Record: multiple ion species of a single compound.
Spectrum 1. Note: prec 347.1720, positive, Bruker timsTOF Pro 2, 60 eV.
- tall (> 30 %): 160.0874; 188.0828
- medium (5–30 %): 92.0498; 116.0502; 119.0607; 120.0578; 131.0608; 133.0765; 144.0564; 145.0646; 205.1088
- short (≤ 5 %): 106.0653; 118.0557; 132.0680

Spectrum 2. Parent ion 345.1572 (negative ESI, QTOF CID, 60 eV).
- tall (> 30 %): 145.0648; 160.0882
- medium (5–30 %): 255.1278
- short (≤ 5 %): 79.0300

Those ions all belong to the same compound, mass 346.1647 from 347.1720 as [M+H]+, 346.1645 from 345.1572 as [M-H]-.
{"formula": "C17H22N4O4", "fragments": "from the [M-H]- precursor, 160.0882 C9H10N3-", "name": "2-(4-{1,3,6-trimethyl-1H-pyrazolo[3,4-b]pyridine-5-amido}oxan-4-yl)acetic acid", "smiles": "Cc1nc2c(cc1C(=O)NC1(CC(=O)O)CCOCC1)c(C)nn2C"}
